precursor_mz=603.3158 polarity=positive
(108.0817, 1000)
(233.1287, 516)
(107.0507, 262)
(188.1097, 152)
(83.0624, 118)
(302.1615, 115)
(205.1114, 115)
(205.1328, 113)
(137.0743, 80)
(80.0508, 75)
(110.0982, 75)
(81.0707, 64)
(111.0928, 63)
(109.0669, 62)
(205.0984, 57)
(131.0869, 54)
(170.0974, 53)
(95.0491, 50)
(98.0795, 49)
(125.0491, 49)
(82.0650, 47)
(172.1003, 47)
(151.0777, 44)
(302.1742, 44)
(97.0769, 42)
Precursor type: [2M+H]+. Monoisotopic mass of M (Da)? 301.1539. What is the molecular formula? C15H19N5O2. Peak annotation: 188.1097 C12H14NO+; 108.0817 C7H10N+; 107.0507 C7H7O+. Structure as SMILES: O=C(NC1CCNC12CCC2)c1ccc(Cn2ccnn2)o1. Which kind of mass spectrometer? Bruker timsTOF Pro 2. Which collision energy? 60 eV. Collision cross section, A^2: 245.3.
